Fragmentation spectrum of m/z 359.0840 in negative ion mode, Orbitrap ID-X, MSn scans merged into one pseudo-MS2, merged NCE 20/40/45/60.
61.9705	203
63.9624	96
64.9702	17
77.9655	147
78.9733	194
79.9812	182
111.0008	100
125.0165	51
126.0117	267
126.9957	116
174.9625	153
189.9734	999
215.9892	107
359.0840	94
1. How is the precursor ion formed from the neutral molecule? [M-H]-
2. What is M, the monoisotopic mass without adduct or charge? 360.0911
3. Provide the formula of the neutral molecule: C15H21ClN2O4S
4. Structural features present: amide, alcohol, sulfonamide, benzene ring, aryl chloride
5. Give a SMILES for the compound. CC(NS(=O)(=O)c1ccc(Cl)cc1)C(=O)NCC1(O)CCCC1
